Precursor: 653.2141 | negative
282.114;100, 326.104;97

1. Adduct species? [2M-H]-
2. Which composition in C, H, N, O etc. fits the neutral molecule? C18H17NO5
3. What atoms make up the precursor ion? C36H33N2O10-
4. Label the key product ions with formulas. 326.104 C18H16NO5-, 282.114 C17H16NO3-
5. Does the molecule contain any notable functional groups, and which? carboxylic acid, amide, methoxy, benzene ring
6. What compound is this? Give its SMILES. COc1ccccc1OCC(=O)N1CC(C(=O)O)c2ccccc21
7. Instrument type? Bruker timsTOF Pro 2
8. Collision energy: 20 eV
9. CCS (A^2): 241.8
